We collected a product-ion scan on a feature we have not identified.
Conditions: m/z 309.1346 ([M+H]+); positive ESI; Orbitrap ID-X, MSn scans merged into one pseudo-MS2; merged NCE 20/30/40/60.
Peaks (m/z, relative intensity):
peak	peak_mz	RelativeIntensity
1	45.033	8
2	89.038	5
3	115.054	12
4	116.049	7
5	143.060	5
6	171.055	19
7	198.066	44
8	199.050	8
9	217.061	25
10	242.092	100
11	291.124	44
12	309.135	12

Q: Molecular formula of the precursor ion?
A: C17H17N4O2+
Q: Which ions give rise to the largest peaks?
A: 291.124 C17H15N4O+, 242.092 C13H12N3O2+, 199.050 C11H7N2O2+, 198.066 C11H8N3O+, 171.055 C10H7N2O+
Q: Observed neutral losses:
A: H2O (water) to 291.124
Q: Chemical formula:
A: C17H16N4O2
Q: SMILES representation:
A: O=C(NCCn1cccc1)c1[nH]nc2c1COc1ccccc1-2
